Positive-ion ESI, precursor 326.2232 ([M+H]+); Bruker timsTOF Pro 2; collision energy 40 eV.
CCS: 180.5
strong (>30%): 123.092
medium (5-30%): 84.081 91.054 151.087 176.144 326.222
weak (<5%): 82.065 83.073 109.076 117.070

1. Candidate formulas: C20H27N3O (+1.6 ppm), C15H27F4N3 (+5.6 ppm), C14H32ClN3O3 (+8.3 ppm); 16 CHNOPSFCl formulas within 10 ppm
2. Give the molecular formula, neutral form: C20H27N3O
3. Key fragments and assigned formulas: 176.144 C12H18N+; 151.087 C8H11N2O+; 123.092 C7H11N2+; 117.070 C9H9+; 91.054 C7H7+; 84.081 C5H10N+; 82.065 C5H8N+
4. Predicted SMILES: Cc1nn(C)c(C)c1CC(=O)N1CCCCC1Cc1ccccc1
